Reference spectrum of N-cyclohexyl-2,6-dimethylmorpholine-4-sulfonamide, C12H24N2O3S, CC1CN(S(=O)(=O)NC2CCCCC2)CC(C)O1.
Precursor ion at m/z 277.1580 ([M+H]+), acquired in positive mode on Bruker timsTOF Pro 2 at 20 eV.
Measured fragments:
195.080 100
178.054 71
114.092 31
116.107 25
277.158 11
98.097 8
177.070 6
83.086 5
96.081 4
112.076 3
CCS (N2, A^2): 163.5
